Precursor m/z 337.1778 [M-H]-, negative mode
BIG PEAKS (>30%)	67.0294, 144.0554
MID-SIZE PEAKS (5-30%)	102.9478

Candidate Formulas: C10H26N8O3S (+0.6 ppm), C18H22N6O (-1.3 ppm), C10H24ClFN10 (-2.1 ppm), C20H31ClS (+4.7 ppm); 18 CHNOPSFCl formulas within 5 ppm
Formula: C18H22N6O
Groups: amide; pyridine; imidazole; pyrazole
Smiles: n1ccn(-c2ccc(CNC(=O)CCc3c(C)nn(C)c3C)cn2)c1
Instrument: Orbitrap ID-X
Collision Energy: NCE 60
